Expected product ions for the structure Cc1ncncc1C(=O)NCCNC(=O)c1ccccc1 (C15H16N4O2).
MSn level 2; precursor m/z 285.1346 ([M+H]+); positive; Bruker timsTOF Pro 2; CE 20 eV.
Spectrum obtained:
m/z	Height
77.040	0.06
105.034	1.00
121.040	0.04
147.092	0.09
148.078	0.10
163.098	0.04
164.083	0.13
285.136	0.18
